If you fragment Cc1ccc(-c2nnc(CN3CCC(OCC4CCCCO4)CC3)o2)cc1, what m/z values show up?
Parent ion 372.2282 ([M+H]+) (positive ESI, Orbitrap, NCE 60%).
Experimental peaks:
+++ (above 30% of base peak) | 43.018 [C2H3O+]	81.070 [C6H9+]	98.096 [C6H12N+]	99.080 [C6H11O+]
++ (5-30%) | 44.049 [C2H6N+]	55.054 [C4H7+]	79.054 [C6H7+]	96.081 [C6H10N+]
